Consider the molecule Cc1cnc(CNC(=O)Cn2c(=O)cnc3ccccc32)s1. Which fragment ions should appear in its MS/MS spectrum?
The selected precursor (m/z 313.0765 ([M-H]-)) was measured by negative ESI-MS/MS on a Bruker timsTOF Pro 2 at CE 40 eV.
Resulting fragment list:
mz 131.0616; height 100.0; ann C8H7N2- / mz 145.0409; height 70.9; ann C8H5N2O- / mz 159.0565; height 50.6; ann C9H7N2O- / mz 129.0459; height 39.0; ann C8H5N2- / mz 117.0462; height 13.4; ann C7H5N2- / mz 102.0350; height 10.4 / mz 104.0505; height 8.5 / mz 130.0533; height 6.1; ann C8H6N2-
mz 157.0425; height 3.1; ann C6H9N2OS- / mz 77.0398; height 3.0
